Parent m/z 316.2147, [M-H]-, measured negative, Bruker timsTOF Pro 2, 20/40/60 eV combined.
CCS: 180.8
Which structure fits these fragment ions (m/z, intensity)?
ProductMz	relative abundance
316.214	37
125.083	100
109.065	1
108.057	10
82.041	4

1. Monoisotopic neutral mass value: 317.2216
2. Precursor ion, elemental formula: C17H26N5O-
3. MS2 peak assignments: 125.083 C5H9N4-; 108.057 C5H6N3-; 82.041 C3H4N3-
4. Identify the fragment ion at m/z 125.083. C5H9N4-
5. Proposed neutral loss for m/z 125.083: C12H17NO
6. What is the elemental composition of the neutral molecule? C17H27N5O
7. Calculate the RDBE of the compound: 7
8. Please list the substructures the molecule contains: urea
9. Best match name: 1-[(adamantan-2-yl)methyl]-3-[1-(5-methyl-4H-1,2,4-triazol-3-yl)ethyl]urea
10. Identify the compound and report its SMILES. C12CC3CC(C1)C(CNC(=O)NC(C)c1nnc(C)[nH]1)C(C2)C3
